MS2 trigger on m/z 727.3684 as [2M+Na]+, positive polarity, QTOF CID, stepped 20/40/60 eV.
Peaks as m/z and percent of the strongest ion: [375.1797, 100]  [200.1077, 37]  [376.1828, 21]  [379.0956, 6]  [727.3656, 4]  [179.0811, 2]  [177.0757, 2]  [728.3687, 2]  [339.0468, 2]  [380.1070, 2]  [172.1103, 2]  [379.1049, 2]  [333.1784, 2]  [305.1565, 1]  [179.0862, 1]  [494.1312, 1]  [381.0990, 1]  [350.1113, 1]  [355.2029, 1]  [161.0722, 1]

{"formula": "C20H24N4O2", "smiles": "CC(C)Cn1ccc2c(C(=O)N3CCCCC3c3ncon3)cccc21"}
